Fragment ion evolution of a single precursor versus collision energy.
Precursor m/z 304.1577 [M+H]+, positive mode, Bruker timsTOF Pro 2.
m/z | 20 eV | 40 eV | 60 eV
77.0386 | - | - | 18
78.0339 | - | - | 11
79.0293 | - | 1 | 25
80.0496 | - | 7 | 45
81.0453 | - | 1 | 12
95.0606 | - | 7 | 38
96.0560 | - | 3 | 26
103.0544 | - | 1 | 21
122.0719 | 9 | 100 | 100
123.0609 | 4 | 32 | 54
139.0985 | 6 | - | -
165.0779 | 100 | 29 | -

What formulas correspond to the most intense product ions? 165.0779 C7H9N4O+; 123.0609 C8H8F+; 103.0544 C8H7+; 96.0560 C4H6N3+; 81.0453 C4H5N2+; 79.0293 C4H3N2+; 77.0386 C6H5+. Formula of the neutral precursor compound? C15H18FN5O. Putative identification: 3-[(3-fluoro-4-methylphenyl)methyl]-1-{2-[(pyrimidin-2-yl)amino]ethyl}urea. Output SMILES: Cc1ccc(CNC(=O)NCCNc2ncccn2)cc1F.
